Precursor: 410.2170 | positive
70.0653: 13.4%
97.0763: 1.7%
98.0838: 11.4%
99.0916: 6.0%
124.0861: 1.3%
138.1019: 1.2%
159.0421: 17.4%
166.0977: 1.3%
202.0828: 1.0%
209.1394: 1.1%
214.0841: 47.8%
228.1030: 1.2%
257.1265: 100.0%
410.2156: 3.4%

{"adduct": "[M+H]+", "formula": "C20H26F3N5O", "smiles": "Cc1nn(C)c(C)c1NC(=O)CN1CCN(Cc2ccc(C(F)(F)F)cc2)CC1", "name": "2-(4-{[4-(trifluoromethyl)phenyl]methyl}piperazin-1-yl)-N-(1,3,5-trimethyl-1H-pyrazol-4-yl)acetamide", "instrument": "Bruker timsTOF Pro 2", "collision_energy": "40 eV", "ccs": "204.4"}
